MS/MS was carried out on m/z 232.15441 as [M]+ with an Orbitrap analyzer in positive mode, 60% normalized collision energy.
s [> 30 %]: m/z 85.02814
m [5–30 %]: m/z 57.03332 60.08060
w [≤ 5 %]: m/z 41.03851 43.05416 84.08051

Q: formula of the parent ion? C11H22NO4+. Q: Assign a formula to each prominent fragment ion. 85.02814 C4H5O2+; 60.08060 C3H10N+; 57.03332 C3H5O+. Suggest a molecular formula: C11H22NO4+. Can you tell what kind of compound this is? Fatty acid esters. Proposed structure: CCCC(=O)OC(CC(=O)O)C[N+](C)(C)C. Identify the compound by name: O-Butanoylcarnitine.
